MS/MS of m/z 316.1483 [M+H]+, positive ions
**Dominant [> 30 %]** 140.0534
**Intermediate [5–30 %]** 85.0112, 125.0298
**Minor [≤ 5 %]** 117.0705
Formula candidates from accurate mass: C17H21N3OS (+1.6 ppm), C15H23FNO3P (+3.4 ppm), C16H26ClNOS (-4.3 ppm), C11H23F2N3O3S (-5.7 ppm), C18H22NO2P (+7.0 ppm); 34 CHNOPSFCl formulas within 10 ppm. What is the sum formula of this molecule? C17H21N3OS. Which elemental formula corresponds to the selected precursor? C17H22N3OS+. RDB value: 9. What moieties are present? urea; benzene ring; thiazole. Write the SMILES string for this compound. CCc1nc(C(C)NC(=O)NC2Cc3ccccc3C2)cs1. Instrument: Bruker timsTOF Pro 2. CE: 40 eV. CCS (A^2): 178.8.
